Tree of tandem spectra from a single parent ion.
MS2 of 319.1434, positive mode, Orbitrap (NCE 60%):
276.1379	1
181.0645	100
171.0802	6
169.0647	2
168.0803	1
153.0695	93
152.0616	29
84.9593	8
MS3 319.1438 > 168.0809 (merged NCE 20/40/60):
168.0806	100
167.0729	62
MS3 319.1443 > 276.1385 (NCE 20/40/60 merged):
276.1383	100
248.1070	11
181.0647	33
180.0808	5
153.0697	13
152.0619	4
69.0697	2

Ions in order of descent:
C20H19N2O2+ -(C8H9NO2)-> C12H10N+
C20H19N2O2+ -(CHNO)-> C19H18NO+
{"adduct": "[M+H]+", "formula": "C20H18N2O2", "smiles": "O=C(Nc1onc2c1CCCC2)c1ccc(-c2ccccc2)cc1"}
